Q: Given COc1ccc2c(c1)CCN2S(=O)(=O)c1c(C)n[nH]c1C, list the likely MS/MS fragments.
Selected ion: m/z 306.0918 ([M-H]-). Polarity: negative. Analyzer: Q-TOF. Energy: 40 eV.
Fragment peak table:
pico 94.053 intens. 999 C5H6N2-, pico 110.049 intens. 88, pico 158.016 intens. 358 C5H6N2O2S-
Collision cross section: 175.0
